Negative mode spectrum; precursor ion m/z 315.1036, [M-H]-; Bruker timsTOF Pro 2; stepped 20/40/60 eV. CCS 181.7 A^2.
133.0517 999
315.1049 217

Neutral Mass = 316.1106
Formula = C14H16N6OS
Precursor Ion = C14H15N6OS-
Fragments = 133.0517 C6H5N4-
Smiles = Cc1csc(C(C)(C)NC(=O)Nc2nnc3ccccn23)n1
Name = 3-[2-(4-methyl-1,3-thiazol-2-yl)propan-2-yl]-1-{[1,2,4]triazolo[4,3-a]pyridin-3-yl}urea
